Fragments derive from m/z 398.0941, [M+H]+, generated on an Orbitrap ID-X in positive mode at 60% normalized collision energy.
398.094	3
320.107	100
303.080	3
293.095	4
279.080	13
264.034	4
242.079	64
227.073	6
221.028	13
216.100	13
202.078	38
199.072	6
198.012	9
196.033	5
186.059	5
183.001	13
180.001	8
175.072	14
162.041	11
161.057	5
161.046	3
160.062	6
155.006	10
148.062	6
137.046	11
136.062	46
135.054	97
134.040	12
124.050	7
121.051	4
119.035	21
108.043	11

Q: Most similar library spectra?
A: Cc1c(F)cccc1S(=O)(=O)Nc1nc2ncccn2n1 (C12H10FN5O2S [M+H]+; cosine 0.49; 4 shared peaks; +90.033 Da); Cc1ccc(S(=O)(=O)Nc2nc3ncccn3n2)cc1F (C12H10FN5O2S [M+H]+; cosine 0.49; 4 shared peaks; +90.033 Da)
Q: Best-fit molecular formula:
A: C18H13ClFN7O
Q: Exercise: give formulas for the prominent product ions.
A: 320.107 C16H11FN7+; 242.079 C10H8N7O+; 221.028 C11H7ClFN2+; 216.100 C9H10N7+; 202.078 C11H9FN3+; 183.001 C9H5ClFO+; 134.040 C8H5FN+; 119.035 C5H3N4+
Q: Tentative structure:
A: Cc1nn(-c2ncnc3nc[nH]c23)c2c1C(c1ccc(F)cc1Cl)CC(=O)N2
Q: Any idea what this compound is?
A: TM-N1324
